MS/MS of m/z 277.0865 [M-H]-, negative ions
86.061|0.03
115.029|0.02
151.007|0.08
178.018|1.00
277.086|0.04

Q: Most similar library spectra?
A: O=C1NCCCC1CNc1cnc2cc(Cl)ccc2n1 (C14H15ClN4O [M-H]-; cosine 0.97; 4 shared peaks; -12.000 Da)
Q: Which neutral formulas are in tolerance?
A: C10H18N2O5S (+0.5 ppm), C16H16F2S (-1.1 ppm), C13H15ClN4O (+1.2 ppm), C13H23ClS2 (+2.9 ppm), C11H14N6OS (-4.3 ppm); 33 CHNOPSFCl formulas within 10 ppm
Q: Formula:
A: C13H15ClN4O
Q: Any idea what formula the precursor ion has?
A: C13H14ClN4O-
Q: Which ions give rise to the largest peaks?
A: 178.018 C8H5ClN3-
Q: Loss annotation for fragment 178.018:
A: C5H9NO
Q: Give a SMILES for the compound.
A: CN(C)C(=O)CCNc1cnc2cc(Cl)ccc2n1
Q: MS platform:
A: Bruker timsTOF Pro 2
Q: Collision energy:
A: stepped 20/40/60 eV
Q: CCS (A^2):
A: 163.0
